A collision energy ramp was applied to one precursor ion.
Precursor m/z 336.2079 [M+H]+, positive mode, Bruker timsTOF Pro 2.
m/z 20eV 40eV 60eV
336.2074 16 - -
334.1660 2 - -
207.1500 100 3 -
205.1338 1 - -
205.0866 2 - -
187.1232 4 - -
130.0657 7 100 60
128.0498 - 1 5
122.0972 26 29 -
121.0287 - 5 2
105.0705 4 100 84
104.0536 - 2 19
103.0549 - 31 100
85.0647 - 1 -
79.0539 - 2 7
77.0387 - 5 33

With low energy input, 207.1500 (C12H19N2O+) is the prominent product ion; with high energy input, 103.0549 (C8H7+) is.
1. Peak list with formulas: 207.1500 C12H19N2O+; 130.0657 C9H8N+; 122.0972 C8H12N+; 105.0705 C8H9+; 103.0549 C8H7+; 77.0387 C6H5+
2. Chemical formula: C21H25N3O
3. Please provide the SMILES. CCN(CC(=O)NCCc1ccccc1)C(C)c1ccc(C#N)cc1
